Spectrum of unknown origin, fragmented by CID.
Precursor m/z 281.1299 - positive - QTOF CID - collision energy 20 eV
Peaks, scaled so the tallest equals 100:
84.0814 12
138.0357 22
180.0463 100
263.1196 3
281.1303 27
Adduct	[M+H]+
Neutral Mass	280.1223
Formula	C14H17FN2O3
Rdbe	7
Groups	amide, alcohol, benzene ring, pyrrolidine, aryl fluoride
Smiles	CC(=O)Nc1ccc(C(=O)N2CCCC2CO)cc1F
Name	N-{2-fluoro-4-[2-(hydroxymethyl)pyrrolidine-1-carbonyl]phenyl}acetamide
